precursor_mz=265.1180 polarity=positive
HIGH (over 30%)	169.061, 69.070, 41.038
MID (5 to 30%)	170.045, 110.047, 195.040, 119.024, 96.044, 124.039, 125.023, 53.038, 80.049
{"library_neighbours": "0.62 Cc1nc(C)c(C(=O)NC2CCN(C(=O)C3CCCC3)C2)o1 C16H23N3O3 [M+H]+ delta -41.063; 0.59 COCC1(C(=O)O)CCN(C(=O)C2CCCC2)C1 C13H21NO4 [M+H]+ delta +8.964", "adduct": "[M+H]+", "formula": "C13H16N2O4", "smiles": "COC(=O)c1cnc(NC(=O)C(C)C2CC2)c(O)c1", "instrument": "Orbitrap ID-X", "collision_energy": "60% (normalized)"}
